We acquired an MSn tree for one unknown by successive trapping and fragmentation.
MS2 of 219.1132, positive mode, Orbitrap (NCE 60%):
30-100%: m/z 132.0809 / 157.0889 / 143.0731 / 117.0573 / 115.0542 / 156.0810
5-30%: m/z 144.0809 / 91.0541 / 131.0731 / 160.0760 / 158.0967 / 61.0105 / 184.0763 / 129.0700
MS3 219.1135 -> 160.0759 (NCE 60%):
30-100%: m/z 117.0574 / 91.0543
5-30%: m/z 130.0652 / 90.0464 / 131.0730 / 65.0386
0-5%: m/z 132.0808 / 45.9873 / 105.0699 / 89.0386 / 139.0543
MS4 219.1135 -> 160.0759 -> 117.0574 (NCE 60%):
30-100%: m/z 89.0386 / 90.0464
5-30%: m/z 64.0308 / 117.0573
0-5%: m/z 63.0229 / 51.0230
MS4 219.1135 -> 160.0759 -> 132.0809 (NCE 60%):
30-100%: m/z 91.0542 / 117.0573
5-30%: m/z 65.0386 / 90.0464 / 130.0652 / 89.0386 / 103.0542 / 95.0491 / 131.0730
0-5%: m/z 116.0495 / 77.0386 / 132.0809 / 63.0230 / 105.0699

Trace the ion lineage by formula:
C12H15N2O2+ -(C2H5NO)-> C10H10NO+ -(C2H3O)-> C8H7N+
C12H15N2O2+ -(C2H5NO)-> C10H10NO+ -(CO)-> C9H10N+
{"adduct": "[M+H]+", "formula": "C12H14N2O2", "np_class": "Amino acids and Peptides / Small peptides", "smiles": "Cn1cc(CC(N)C(=O)O)c2ccccc21", "name": "1-Methyl-L-tryptophan"}
